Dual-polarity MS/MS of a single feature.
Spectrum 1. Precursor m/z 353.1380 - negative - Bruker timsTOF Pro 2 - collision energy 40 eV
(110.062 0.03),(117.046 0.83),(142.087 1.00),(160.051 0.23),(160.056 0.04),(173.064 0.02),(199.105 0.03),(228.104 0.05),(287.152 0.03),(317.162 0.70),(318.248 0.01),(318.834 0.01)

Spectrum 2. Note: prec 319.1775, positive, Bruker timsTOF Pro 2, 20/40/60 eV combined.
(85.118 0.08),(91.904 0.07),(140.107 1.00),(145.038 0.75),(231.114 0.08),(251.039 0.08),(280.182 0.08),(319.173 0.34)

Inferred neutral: 318.1686 from 353.1380 as [M+Cl]-, 318.1702 from 319.1775 as [M+H]+
FORMULA: C16H22N4O3
FRAGMENTS: from the [M+H]+ precursor, 231.114 C13H15N2O2+, 145.038 C8H5N2O+, 140.107 C8H14NO+
SMILES: Cc1ncc(C(=O)NCC2(CO)COCC(C)N2C)cc1C#N
